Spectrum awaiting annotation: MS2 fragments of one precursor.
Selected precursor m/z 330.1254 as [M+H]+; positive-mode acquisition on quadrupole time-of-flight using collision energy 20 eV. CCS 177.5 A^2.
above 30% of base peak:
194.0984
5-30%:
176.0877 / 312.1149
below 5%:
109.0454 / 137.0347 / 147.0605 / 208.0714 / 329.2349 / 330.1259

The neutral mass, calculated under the [M+H]+ assumption, is 330.1254 - 1.0073 = 329.1181 Da.
With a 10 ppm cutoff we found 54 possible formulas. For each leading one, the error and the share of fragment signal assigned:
C17H16FN3O3 +1.7 ppm, 99%
C14H17F2N3O4 -1.8 ppm, 99%
C15H21FNO4P -3.3 ppm, 99%
C16H21ClFNO3 -3.9 ppm, 99%
C10H13F2N9O2 +6.4 ppm, 99%
Coverage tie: C17H16FN3O3 and C14H17F2N3O4. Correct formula C17H16FN3O3, mass error +1.7 ppm, RDBE 11.
Proposed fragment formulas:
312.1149 C17H15FN3O2+, loss of water (H2O)
194.0984 C11H13FNO+, loss of C6H4N2O2
176.0877 C11H11FN+, loss of C6H6N2O3
Parts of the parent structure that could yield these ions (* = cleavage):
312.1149 *C1CC(c2ccc(F)cc2)N(Cc2nnc(-c3ccco3)o2)C1
194.0984 *CN1CC(O)CC1c1ccc(F)cc1
176.0877 *CN1CC(*)CC1c1ccc(F)cc1
Identified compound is 5-(4-fluorophenyl)-1-{[5-(furan-2-yl)-1,3,4-oxadiazol-2-yl]methyl}pyrrolidin-3-ol; C17H16FN3O3; C1C(O)CC(c2ccc(F)cc2)N1Cc1nnc(-c2ccco2)o1
